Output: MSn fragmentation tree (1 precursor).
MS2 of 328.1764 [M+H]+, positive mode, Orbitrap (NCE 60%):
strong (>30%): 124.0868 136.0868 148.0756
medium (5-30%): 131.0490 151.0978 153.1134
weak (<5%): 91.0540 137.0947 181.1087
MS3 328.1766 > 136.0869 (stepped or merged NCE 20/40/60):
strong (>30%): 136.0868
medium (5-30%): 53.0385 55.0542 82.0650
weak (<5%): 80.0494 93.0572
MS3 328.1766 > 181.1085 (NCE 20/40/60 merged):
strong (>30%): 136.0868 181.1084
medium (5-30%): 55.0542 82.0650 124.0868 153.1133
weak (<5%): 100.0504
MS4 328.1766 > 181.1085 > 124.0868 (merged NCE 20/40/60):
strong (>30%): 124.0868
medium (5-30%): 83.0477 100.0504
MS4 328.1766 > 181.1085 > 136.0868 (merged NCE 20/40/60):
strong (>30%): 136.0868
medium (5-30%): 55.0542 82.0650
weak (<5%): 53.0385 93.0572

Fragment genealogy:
C17H22N5O2+ -(C10H12N2O2)-> C7H10N3+
C17H22N5O2+ -(C9H9NO)-> C8H13N4O+ -(C2H3NO)-> C6H10N3+
C17H22N5O2+ -(C9H9NO)-> C8H13N4O+ -(CH3NO)-> C7H10N3+
{"formula": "C17H21N5O2", "smiles": "O=C(NCc1nnc2n1CCCC2)C1NCCOc2ccccc21"}
